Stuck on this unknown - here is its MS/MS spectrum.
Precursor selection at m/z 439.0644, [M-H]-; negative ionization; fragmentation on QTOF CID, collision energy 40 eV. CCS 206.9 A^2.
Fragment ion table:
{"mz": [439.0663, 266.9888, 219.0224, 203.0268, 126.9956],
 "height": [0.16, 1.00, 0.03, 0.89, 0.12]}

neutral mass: 440.0710
precursor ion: C21H16ClN4O3S-
fragments: 266.9888 C12H8ClO3S-; 203.0268 C12H8ClO-; 126.9956 C6H4ClO-
formula: C21H17ClN4O3S
rdbe: 15
groups: aniline nitrogen; sulfonamide; benzene ring; pyridine; pyrazole; aryl chloride
smiles: Cc1c(-c2ccncc2)n[nH]c1NS(=O)(=O)c1ccc(Oc2cccc(Cl)c2)cc1
name: 4-(3-chlorophenoxy)-N-[4-methyl-3-(pyridin-4-yl)-1H-pyrazol-5-yl]benzene-1-sulfonamide
